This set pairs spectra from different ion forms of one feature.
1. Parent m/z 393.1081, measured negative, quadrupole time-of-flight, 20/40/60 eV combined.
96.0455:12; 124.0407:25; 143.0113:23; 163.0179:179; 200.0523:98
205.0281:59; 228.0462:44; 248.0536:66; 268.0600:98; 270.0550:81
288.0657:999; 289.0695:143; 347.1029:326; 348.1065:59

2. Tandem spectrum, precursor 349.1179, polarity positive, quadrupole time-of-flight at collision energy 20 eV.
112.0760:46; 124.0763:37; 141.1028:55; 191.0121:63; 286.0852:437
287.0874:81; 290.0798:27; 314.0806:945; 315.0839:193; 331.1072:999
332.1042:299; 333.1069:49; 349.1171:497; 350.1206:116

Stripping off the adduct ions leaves 348.1099 from 393.1081 as [M+HCOO]-, 348.1106 from 349.1179 as [M+H]+.
Formula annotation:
C15H16F4N2O3
Fragment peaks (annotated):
from the [M+H]+ precursor, 331.1072 C15H15F4N2O2+, 314.0806 C15H12F4NO2+, 286.0852 C14H12F4NO+, 191.0121 C8H3F4O+, 141.1028 C7H13N2O+
Structure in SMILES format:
NC(=O)CC1(O)CCCN(C(=O)c2cc(F)cc(C(F)(F)F)c2)C1
